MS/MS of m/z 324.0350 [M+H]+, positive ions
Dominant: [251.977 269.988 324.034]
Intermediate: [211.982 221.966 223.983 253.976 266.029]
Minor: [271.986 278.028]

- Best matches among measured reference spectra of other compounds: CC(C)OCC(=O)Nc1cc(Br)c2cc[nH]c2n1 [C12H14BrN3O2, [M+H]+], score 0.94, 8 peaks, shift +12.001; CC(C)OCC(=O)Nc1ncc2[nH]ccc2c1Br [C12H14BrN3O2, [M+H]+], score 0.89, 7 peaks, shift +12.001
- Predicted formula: C13H14BrN3O2
- Identify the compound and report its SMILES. O=C(COCC1CC1)Nc1ncc2[nH]ccc2c1Br
- Which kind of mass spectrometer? Bruker timsTOF Pro 2
- Collision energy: 20 eV
- CCS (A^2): 164.2
